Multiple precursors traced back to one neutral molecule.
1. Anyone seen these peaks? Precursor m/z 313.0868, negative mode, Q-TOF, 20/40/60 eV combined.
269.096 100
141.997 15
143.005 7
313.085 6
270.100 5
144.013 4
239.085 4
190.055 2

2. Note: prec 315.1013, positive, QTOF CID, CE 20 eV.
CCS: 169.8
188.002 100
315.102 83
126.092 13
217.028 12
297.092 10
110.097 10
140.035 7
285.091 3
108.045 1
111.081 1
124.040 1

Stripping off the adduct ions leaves 314.0941 from 313.0868 as [M-H]-; 314.0940 from 315.1013 as [M+H]+.
Formula	C13H18N2O5S
Fragments	from the [M+H]+ precursor, 297.092 C13H17N2O4S+, 217.028 C7H9N2O4S+, 188.002 C6H6NO4S+, 126.092 C7H12NO+, 110.097 C7H12N+
Smiles	n1(C)cc(S(=O)(=O)N2CCC3(CCOC3)C2)cc1C(=O)O
Name	1-methyl-4-{2-oxa-7-azaspiro[4.4]nonane-7-sulfonyl}-1H-pyrrole-2-carboxylic acid
